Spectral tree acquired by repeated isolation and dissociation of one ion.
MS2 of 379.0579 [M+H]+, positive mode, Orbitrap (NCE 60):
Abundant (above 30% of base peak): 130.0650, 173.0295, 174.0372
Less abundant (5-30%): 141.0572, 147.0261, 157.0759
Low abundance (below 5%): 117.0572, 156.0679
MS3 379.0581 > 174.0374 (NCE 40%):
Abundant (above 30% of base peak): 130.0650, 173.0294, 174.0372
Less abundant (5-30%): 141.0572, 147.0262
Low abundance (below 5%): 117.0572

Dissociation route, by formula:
C17H16FN2O3S2+ -(C7H8FNO3S)-> C10H8NS+
- Proposed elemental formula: C17H15FN2O3S2
- Which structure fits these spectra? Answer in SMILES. COc1ccc(F)cc1S(=O)(=O)NCc1cccnc1-c1ccsc1
